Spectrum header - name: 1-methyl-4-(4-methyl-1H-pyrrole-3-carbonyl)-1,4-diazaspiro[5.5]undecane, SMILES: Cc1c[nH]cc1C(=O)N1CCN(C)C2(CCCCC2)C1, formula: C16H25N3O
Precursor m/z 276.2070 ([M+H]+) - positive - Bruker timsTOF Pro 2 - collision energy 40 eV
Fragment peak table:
strong (>30%): 108.0450 [C6H6NO+] 165.1031 [C9H13N2O+]
medium (5-30%): 95.0863 [C7H11+] 112.1126 [C7H14N+] 138.1285 [C9H16N+] 151.0872 [C8H11N2O+] 169.1708 [C10H21N2+] 245.1662 [C15H21N2O+]
weak (<5%): 80.0502 [C5H6N+] 136.1126 [C9H14N+]
